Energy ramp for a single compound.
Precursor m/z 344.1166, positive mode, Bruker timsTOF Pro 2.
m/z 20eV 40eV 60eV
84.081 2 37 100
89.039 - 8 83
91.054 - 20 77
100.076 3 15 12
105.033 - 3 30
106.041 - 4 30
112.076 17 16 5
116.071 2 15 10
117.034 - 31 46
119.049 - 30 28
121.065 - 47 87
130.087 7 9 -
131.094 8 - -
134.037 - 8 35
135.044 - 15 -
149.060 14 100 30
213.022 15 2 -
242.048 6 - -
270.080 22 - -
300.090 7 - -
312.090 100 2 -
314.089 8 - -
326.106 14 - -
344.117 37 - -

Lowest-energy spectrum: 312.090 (C14H18NO5S+) on top. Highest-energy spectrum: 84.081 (C5H10N+) on top.
1. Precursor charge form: [M+H]+
2. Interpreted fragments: 326.106 C15H20NO5S+; 312.090 C14H18NO5S+; 270.080 C12H16NO4S+; 213.022 C9H9O4S+; 149.060 C9H9O2+; 135.044 C8H7O2+; 134.037 C8H6O2+; 121.065 C8H9O+
3. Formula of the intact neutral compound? C15H21NO6S
4. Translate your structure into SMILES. COC(=O)c1ccc(C)c(S(=O)(=O)N2CC(CO)OCC2C)c1
